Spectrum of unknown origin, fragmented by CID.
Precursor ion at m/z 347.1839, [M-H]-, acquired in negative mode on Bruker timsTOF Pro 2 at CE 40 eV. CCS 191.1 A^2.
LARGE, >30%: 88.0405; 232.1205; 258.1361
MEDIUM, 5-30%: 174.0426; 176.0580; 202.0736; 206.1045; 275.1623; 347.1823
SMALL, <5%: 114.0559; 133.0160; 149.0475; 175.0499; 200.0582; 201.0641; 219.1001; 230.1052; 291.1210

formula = C16H24N6O3
smiles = COCC(=O)N1CCN(c2nc3c(cnn3C(C)(C)C)c(=O)[nH]2)CC1
